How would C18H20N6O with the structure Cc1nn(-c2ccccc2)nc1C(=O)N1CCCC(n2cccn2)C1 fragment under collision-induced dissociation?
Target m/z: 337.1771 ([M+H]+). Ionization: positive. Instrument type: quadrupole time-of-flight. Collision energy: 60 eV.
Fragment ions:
m_z:77.0392; int:20
m_z:89.0389; int:3
m_z:90.0345; int:9
m_z:103.0546; int:14
m_z:117.0450; int:59
m_z:130.0656; int:6
m_z:145.0401; int:3
m_z:186.0667; int:100
